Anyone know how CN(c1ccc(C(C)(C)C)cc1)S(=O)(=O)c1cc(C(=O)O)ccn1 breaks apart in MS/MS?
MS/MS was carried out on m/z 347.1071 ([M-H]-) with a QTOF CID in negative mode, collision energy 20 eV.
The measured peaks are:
347.108 <27%>, 303.118 <17%>, 239.155 <4%>, 226.091 <100%>, 162.129 <26%>
Ion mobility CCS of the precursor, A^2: 181.1
